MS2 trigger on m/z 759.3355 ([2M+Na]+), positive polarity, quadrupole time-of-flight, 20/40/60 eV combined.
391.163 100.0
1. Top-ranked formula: C21H24N2O4
2. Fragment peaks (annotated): 391.163 C21H24N2NaO4+
